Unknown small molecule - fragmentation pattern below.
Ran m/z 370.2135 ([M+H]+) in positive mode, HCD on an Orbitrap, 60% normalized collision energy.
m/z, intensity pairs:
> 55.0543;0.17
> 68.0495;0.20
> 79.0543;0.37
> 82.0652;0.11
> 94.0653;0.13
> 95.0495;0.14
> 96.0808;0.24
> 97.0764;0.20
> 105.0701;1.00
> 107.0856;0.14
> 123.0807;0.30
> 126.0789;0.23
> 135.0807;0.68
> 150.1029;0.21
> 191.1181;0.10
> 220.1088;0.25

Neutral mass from [M+H]+: 370.2135 - 1.0073 = 369.2062 Da.
Candidates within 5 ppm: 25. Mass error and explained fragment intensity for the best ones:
C18H28FN3O4 -0.4 ppm, 100%
C14H27N9OS +0.8 ppm, 100%
C21H27N3O3 +2.7 ppm, 100%
Coverage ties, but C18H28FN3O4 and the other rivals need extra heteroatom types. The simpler C21H27N3O3 is right (+2.7 ppm; RDBE 10).
Top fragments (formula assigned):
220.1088 C11H14N3O2+, loss of C10H14O
150.1029 C8H12N3+, loss of C13H16O3
135.0807 C9H11O+, loss of C12H17N3O2
126.0789 C6H10N2O+, loss of C15H18NO2
123.0807 C8H11O+, loss of C13H17N3O2
105.0701 C8H9+, loss of C13H19N3O3
97.0764 C5H9N2+, loss of C16H19NO3
96.0808 C6H10N+, loss of C15H18N2O3
79.0543 C6H7+, loss of C15H21N3O3
Possible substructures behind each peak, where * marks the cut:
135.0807 *COc1cc(C)ccc1C
123.0807 *Oc1cc(C)ccc1C
105.0701 *c1cc(C)ccc1C
96.0808 *N1CCC2CCC21*
Confirmed: Cc1ccc(C)c(OCC(=O)N2CCC3CCC32c2nnc(C(C)C)o2)c1 (C21H27N3O3).
